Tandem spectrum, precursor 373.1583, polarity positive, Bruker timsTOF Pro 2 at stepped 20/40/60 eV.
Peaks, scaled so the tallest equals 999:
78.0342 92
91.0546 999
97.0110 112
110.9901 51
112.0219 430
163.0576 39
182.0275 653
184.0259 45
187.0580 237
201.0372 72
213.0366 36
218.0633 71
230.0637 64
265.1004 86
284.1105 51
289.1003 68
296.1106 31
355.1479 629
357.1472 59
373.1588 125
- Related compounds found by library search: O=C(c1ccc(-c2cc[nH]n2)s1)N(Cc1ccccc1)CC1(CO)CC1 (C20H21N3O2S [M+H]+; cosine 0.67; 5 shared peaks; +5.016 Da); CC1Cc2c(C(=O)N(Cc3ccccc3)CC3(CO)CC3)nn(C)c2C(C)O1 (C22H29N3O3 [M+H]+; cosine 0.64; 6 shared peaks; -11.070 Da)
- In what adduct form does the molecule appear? [M+H]+
- What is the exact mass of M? 372.1508
- Which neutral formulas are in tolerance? C20H24N2O3S (+0.7 ppm), C18H26FO5P (+2.2 ppm), C20H24F4S (-6.6 ppm), C13H25FN2O9 (-9.1 ppm), C17H20N6O4 (-9.6 ppm); 94 CHNOPSFCl formulas within 10 ppm
- Provide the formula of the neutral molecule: C20H24N2O3S
- Annotate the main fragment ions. 355.1479 C20H23N2O2S+, 182.0275 C8H8NO2S+, 112.0219 C5H6NS+, 97.0110 C5H5S+, 91.0546 C7H7+
- SMILES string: CC(=O)NCc1ccc(C(=O)N(Cc2ccccc2)CC2(CO)CC2)s1
- Proposed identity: N-benzyl-5-(acetamidomethyl)-N-{[1-(hydroxymethyl)cyclopropyl]methyl}thiophene-2-carboxamide
